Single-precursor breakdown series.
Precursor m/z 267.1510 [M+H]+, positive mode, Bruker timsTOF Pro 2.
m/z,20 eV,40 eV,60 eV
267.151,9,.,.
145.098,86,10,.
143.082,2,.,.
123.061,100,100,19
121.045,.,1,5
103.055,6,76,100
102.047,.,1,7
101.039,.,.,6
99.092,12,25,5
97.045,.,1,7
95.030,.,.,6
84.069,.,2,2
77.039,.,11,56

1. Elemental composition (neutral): C14H19FN2O2
2. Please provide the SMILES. CC(c1ccc(F)cc1)N1CCN(CC(=O)O)CC1
